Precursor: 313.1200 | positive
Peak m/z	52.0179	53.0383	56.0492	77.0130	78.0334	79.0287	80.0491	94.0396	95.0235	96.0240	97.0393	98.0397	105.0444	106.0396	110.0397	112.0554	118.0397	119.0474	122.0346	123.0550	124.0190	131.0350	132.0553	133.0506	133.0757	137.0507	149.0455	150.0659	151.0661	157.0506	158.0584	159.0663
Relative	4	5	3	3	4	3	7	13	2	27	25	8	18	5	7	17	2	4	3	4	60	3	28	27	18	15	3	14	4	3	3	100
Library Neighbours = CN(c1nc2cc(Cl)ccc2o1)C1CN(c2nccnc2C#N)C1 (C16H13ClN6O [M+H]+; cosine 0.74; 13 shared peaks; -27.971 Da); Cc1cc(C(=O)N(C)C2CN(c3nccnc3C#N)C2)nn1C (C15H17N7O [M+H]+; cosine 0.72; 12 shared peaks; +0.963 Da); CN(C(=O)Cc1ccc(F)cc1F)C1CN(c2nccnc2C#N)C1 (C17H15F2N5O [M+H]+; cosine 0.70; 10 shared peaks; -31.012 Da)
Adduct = [M+H]+
Neutral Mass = 312.1135
Candidate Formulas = C20H15F3 (+0.4 ppm), C15H21FN2S2 (-0.9 ppm), C15H13FN6O (-2.4 ppm); 26 CHNOPSFCl formulas within 5 ppm
Formula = C15H13FN6O
Smiles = CN(C(=O)c1ccncc1F)C1CN(c2nccnc2C#N)C1
Instrument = Orbitrap ID-X
Collision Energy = 60% (normalized)
